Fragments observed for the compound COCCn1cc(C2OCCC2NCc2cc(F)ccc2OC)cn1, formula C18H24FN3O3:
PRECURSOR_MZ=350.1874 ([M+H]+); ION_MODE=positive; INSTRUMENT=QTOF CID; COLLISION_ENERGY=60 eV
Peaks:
Abundant (30-100%) | 109.0453 [C7H6F+]
Less abundant (5-30%) | 83.0293 [C5H4F+], 139.0559 [C8H8FO+]
Low abundance (0-5%) | 89.0390 [C7H5+], 111.0611 [C7H8F+], 142.0471
CCS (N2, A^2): 184.0
